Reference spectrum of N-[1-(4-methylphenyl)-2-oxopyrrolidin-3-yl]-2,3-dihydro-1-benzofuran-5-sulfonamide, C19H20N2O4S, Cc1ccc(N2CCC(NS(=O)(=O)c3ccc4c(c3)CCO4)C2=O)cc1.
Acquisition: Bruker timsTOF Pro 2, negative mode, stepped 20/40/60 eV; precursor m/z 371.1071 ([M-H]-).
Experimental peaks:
371.1072	100
252.0342	5
224.0392	65
191.0045	3
183.0128	21
119.0505	5
